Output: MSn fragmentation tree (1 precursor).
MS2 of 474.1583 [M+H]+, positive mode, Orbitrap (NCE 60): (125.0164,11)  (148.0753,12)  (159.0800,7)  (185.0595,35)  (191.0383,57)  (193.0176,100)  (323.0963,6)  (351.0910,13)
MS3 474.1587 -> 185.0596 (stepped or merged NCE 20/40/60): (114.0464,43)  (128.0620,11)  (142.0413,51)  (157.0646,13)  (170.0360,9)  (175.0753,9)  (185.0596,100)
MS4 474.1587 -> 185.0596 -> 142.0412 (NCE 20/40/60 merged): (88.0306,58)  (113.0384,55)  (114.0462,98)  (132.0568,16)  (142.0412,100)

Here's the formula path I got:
C25H24N5O3S+ -(C13H15N5OS)-> C12H9O2+ -(C2H3O)-> C10H6O+
Question: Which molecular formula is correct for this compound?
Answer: C25H23N5O3S
Question: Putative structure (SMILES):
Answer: COc1ccc(NC(=O)C2=C(C)Nc3nc(-c4cccs4)nn3C2c2ccccc2OC)cc1
